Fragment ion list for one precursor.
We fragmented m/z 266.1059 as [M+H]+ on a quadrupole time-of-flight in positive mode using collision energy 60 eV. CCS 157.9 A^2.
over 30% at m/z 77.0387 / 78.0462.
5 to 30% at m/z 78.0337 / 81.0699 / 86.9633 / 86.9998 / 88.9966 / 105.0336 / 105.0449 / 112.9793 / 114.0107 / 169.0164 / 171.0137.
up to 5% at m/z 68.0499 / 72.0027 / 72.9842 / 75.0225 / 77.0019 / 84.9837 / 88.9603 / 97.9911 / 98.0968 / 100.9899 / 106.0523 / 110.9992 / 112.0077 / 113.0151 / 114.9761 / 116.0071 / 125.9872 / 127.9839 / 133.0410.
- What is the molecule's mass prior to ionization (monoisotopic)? 265.0982
- Best-matching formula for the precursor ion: C13H17ClN3O+
- Major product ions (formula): 169.0164 C7H6ClN2O+, 105.0449 C6H5N2+, 105.0336 C7H5O+, 78.0462 C6H6+, 77.0387 C6H5+
- What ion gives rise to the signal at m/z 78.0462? C6H6+
- How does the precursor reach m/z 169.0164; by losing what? C6H11N
- Which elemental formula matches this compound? C13H16ClN3O
- IHD? 7
- Functional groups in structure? amide, piperidine, pyrrolidine, pyrazole, aryl chloride
- Resolved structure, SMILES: O=C(c1[nH]nc(C2CC2)c1Cl)N1CC2CCC1C2
